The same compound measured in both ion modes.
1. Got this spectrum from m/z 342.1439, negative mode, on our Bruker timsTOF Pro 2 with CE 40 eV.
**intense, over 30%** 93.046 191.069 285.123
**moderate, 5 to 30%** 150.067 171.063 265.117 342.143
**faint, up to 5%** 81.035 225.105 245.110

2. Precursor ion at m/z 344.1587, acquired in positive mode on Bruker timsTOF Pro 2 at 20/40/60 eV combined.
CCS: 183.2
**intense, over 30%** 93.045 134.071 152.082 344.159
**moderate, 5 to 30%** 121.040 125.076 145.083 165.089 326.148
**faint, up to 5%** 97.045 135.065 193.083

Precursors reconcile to 343.1512 from 342.1439 as [M-H]-, 343.1514 from 344.1587 as [M+H]+.
Q: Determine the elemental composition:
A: C16H20F3N3O2
Q: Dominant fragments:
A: from the [M-H]- precursor, 285.123 C14H16F3N2O-; 191.069 C9H10F3O-; 171.063 C9H9F2O-; 150.067 C7H8N3O-; 93.046 C5H5N2-
Q: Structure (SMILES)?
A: C1CC(C(F)(F)F)CCC1CC(=O)Nc1cccc(C(=O)NC)n1
